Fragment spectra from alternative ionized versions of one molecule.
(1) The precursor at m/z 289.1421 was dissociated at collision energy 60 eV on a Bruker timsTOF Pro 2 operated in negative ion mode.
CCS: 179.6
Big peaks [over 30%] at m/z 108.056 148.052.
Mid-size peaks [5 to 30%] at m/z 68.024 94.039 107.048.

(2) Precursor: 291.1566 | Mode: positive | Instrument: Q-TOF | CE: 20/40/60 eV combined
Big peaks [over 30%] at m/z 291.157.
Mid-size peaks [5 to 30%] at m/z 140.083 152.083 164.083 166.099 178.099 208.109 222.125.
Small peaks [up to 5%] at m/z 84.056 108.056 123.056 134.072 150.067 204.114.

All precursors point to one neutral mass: 290.1494 from 289.1421 as [M-H]-; 290.1493 from 291.1566 as [M+H]+.
Molecular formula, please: C13H18N6O2
For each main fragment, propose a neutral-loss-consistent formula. from the [M+H]+ precursor, 222.125 C11H16N3O2+, 208.109 C10H14N3O2+, 166.099 C8H12N3O+, 164.083 C8H10N3O+, 140.083 C6H10N3O+
Deduced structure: O1C(CNc2cc(C)nc(OC)n2)CCC1c1ncn[nH]1
